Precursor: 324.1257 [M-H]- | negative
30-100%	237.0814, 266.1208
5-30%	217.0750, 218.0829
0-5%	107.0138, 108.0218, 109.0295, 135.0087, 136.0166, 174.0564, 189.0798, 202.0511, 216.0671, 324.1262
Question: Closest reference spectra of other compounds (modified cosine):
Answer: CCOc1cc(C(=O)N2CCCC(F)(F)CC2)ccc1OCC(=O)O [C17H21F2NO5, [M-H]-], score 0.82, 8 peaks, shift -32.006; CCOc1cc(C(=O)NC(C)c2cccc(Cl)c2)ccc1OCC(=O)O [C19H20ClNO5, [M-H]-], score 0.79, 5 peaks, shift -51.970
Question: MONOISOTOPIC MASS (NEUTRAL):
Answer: 325.1326
Question: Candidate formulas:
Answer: C16H20FNO5 (+1.3 ppm), C13H21F2NO6 (-2.2 ppm), C12H19N7O2S (+2.7 ppm); 43 CHNOPSFCl formulas within 10 ppm
Question: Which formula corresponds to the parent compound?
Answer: C16H20FNO5
Question: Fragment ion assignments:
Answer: 266.1208 C14H17FNO3-, 237.0814 C12H12FNO3-, 217.0750 C12H11NO3-
Question: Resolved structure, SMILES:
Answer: CCOc1cc(C(=O)N2CC(C)C(F)C2)ccc1OCC(=O)O
Question: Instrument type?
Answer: Bruker timsTOF Pro 2
Question: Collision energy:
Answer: 20/40/60 eV combined
Question: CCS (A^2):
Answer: 184.4
